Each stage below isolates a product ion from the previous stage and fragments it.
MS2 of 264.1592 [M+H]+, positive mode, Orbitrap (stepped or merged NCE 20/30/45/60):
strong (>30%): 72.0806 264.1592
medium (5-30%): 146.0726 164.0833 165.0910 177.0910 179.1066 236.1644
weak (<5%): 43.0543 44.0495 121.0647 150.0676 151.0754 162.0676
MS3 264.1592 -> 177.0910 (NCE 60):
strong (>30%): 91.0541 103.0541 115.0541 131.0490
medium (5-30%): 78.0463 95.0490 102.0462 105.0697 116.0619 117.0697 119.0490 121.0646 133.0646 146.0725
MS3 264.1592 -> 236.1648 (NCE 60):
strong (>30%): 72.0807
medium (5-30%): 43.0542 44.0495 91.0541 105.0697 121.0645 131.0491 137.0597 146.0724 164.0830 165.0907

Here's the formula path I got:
C15H22NO3+ -(C4H9NO)-> C11H13O2+
C15H22NO3+ -(CO)-> C14H22NO2+
1. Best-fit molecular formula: C15H21NO3
2. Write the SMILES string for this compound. CCCN1CCc2cc(OC)c(OC)cc2CC1=O
